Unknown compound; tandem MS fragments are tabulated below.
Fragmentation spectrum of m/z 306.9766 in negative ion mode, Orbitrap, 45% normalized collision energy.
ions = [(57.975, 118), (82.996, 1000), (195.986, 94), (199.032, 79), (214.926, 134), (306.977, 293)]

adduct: [M-H]-
precursor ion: C13H8ClN2OS2-
fragments: 82.996 C4H3S-
formula: C13H9ClN2OS2
rdbe: 10
groups: amide, benzene ring, thiophene, thiazole, aryl chloride
smiles: Cc1cc2sc(NC(=O)c3cccs3)nc2cc1Cl
